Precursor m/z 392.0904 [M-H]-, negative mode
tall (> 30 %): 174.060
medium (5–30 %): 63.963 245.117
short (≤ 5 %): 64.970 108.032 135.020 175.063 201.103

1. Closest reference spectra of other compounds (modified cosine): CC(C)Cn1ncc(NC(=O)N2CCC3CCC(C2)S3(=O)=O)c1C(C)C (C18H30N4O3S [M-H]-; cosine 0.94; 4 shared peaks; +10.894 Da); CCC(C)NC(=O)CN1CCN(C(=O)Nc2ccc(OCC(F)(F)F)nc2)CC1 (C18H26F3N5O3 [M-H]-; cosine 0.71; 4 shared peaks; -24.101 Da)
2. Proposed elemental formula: C15H18F3N3O4S
3. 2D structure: O=C(Nc1ccc(OCC(F)(F)F)nc1)N1CCC2CCC(C1)S2(=O)=O
4. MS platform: Bruker timsTOF Pro 2
5. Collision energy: 40 eV
6. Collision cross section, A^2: 188.7
